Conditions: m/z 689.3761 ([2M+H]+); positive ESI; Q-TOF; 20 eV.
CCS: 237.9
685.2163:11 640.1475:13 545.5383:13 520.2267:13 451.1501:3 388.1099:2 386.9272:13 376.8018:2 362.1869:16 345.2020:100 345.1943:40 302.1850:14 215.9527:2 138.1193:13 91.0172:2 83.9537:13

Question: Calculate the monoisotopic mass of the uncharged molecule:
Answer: 344.1848
Question: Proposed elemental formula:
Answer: C18H24N4O3
Question: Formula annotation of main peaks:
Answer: 302.1850 C17H24N3O2+
Question: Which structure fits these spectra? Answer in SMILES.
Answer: NC(=O)Nc1cccc(CNC(=O)C2CCCN(C(=O)C3CC3)C2)c1
Question: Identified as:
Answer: N-{[3-(carbamoylamino)phenyl]methyl}-1-cyclopropanecarbonylpiperidine-3-carboxamide
